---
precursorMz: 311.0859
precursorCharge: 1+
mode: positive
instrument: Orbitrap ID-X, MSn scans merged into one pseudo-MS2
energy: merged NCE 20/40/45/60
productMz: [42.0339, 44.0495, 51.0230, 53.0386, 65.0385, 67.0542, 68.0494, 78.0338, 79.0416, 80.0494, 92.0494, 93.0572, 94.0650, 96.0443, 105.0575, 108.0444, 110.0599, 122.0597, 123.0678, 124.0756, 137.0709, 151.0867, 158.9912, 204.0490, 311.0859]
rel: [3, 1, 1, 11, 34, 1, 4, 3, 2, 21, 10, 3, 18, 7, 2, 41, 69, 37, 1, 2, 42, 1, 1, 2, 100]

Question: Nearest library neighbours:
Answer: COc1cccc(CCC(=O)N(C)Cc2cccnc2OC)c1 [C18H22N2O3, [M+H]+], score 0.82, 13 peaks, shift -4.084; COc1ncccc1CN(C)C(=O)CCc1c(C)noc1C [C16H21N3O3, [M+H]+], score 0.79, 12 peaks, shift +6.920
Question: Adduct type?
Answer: [M+H]+
Question: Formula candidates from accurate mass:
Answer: C14H15FN2O3S (-0.4 ppm), C25H10 (+1.2 ppm), C10H19F4O2PS (+2.2 ppm), C11H13F3N2O5 (+3.1 ppm), C9H15F5N2O2S (+3.8 ppm); 35 CHNOPSFCl formulas within 5 ppm
Question: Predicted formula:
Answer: C14H15FN2O3S
Question: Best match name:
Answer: 2-FLUORO-N-[(2-METHOXYPYRIDIN-3-YL)METHYL]-N-METHYLBENZENE-1-SULFONAMIDE
Question: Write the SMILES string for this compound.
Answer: COc1ncccc1CN(C)S(=O)(=O)c1ccccc1F
